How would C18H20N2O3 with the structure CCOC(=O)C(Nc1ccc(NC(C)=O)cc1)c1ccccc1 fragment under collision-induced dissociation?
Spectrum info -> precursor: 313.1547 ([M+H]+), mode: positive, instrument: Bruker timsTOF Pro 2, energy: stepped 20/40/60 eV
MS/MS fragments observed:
LOW ABUNDANCE | 80.051, 81.058, 91.055, 109.053, 135.045, 147.056, 163.076, 197.108
LESS ABUNDANT | 79.055, 107.050, 107.061, 180.082, 225.103
ABUNDANT | 108.069, 150.080, 239.119
